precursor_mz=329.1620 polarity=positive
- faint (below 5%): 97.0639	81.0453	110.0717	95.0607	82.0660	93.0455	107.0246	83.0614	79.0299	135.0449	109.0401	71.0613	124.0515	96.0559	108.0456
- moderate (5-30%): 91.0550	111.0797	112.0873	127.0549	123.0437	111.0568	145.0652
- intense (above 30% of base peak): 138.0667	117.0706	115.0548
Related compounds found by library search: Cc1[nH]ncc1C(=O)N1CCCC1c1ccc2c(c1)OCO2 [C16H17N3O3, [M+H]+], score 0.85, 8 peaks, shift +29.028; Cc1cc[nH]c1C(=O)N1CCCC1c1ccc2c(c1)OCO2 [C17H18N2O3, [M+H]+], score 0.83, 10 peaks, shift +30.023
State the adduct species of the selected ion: [M+H]+
Which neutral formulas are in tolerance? C17H20N4O3 (+3.6 ppm), C15H22F2N4S (+4.3 ppm), C17H28O2S2 (+5.0 ppm), C10H17FN10O2 (+8.3 ppm); 42 CHNOPSFCl formulas within 10 ppm
Anyone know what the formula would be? C17H20N4O3
Assign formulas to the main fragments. 138.0667 C6H8N3O+; 117.0706 C9H9+; 115.0548 C9H7+; 112.0873 C5H10N3+; 91.0550 C7H7+
Any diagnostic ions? 91.0550 = benzyl/tropylium
Assigned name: 4-[2-(1,3-dioxaindan-5-yl)pyrrolidine-1-carbonyl]-1,3-dimethyl-1H-pyrazol-5-amine
Compound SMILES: C1Oc2ccc(C3CCCN3C(=O)c3c(C)nn(C)c3N)cc2O1
Instrument: Bruker timsTOF Pro 2
Energy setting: 60 eV
Collision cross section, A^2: 172.0
